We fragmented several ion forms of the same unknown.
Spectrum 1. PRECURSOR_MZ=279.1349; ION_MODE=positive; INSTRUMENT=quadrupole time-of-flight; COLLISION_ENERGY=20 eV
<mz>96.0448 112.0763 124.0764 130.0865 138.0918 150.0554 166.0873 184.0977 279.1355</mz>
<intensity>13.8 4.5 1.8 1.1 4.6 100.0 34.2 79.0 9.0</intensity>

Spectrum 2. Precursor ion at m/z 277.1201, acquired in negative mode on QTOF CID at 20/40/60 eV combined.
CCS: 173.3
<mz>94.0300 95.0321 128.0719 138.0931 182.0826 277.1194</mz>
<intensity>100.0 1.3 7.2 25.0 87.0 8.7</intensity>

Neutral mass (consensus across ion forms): 278.1276 from 279.1349 as [M+H]+; 278.1274 from 277.1201 as [M-H]-
Anyone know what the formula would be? C14H18N2O4. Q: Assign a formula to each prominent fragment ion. from the [M-H]- precursor, 182.0826 C9H12NO3-, 138.0931 C8H12NO-, 128.0719 C6H10NO2-, 94.0300 C5H4NO-. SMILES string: O=C(O)C1CCCN(C(=O)CCn2ccccc2=O)C1.
